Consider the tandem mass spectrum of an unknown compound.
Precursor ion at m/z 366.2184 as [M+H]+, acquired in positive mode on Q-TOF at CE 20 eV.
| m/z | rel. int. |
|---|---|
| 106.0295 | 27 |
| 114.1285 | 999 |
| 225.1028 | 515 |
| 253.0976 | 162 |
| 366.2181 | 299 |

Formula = C22H27N3O2
Groups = amide, benzene ring, pyridine, long alkyl chain
Smiles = O=C(NC(Cc1ccccc1)C(=O)N1CCCCCCC1)c1cccnc1
